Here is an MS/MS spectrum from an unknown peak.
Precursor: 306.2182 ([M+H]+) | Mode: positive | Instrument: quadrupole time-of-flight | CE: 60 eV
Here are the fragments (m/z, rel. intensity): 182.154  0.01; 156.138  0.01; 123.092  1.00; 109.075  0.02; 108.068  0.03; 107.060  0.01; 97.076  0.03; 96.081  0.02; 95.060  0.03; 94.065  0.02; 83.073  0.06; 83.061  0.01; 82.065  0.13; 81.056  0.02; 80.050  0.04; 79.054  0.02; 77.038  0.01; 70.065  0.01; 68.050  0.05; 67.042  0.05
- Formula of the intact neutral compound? C17H27N3O2
- Write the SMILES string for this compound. Cc1n[nH]c(C)c1C(C)C(=O)N1CCC(C2CCOCC2)C1
